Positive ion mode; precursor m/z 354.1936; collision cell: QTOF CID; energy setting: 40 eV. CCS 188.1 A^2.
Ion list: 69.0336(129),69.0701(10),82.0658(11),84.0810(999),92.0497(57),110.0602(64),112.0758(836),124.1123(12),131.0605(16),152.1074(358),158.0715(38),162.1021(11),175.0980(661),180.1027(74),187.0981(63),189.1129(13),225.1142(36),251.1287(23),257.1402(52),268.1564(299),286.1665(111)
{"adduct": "[M+H]+", "fragments": "268.1564 C15H18N5+, 175.0980 C9H11N4+, 152.1074 C9H14NO+, 112.0758 C6H10NO+, 84.0810 C5H10N+", "formula": "C19H23N5O2", "rdbe": "11", "smiles": "C1CCN(C(=O)C2CC2)CC1C(=O)Nc1cnn(Cc2ccccn2)c1"}
